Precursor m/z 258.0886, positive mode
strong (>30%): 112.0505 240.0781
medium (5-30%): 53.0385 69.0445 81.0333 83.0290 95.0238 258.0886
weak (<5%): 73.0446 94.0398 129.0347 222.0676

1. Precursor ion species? [M+H]+
2. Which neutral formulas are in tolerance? C10H12FN3O4 (+0.5 ppm), C10H18ClF2NS (-1.3 ppm), C8H14F3N3OS (+1.4 ppm), C11H16NO4P (-1.4 ppm), C6H17ClN5O2P (+1.9 ppm); 10 CHNOPSFCl formulas within 5 ppm
3. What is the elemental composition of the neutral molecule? C10H12FN3O4
4. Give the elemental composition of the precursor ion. C10H13FN3O4+
5. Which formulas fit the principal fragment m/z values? 240.0781 C10H11FN3O3+; 112.0505 C4H6N3O+; 95.0238 C4H3N2O+; 83.0290 C5H4F+; 69.0445 C3H5N2+
6. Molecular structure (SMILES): C(O)C1=C(F)C(n2ccc(N)nc2=O)C(O)C1O
7. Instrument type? Orbitrap ID-X
8. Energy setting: merged NCE 15/20/60
